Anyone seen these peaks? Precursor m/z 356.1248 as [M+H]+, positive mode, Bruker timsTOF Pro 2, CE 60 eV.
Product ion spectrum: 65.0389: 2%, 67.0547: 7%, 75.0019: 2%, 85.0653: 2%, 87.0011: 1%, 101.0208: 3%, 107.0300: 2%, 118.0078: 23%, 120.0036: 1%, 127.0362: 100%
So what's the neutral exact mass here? 355.1166. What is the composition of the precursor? C16H20F2N3O2S+. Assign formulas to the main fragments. 127.0362 C7H5F2+; 118.0078 C2H4N3OS+; 67.0547 C5H7+. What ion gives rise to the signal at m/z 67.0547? C5H7+. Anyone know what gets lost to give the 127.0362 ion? C9H15N3O2S. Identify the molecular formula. C16H19F2N3O2S. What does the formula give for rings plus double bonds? 8. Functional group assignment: thioether; benzene ring; aryl fluoride. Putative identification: 3-{[1-(2,4-difluorophenyl)propyl]sulfanyl}-4-[(oxolan-2-yl)methyl]-4,5-dihydro-1H-1,2,4-triazol-5-one. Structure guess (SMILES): O=c1[nH]nc(SC(CC)c2ccc(F)cc2F)n1CC1CCCO1.
